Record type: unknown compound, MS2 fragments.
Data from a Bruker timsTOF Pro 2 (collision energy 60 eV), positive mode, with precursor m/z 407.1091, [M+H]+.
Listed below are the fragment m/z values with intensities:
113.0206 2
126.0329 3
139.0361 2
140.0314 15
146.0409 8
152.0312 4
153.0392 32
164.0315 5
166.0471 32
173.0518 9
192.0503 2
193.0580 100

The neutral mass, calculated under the [M+H]+ assumption, is 407.1091 - 1.0073 = 406.1018 Da.
Of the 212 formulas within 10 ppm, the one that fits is C19H17ClF2N4O2 (+2.5 ppm, RDBE 12).
Fragments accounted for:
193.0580 C10H7F2N2+, loss of C9H11ClN2O2
164.0315 C9H4F2N+, loss of C10H14ClN3O2
The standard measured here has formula C19H17ClF2N4O2 and structure O=C(NCCO)c1ccc(NCc2ccn(-c3ccc(F)cc3F)n2)cc1Cl.
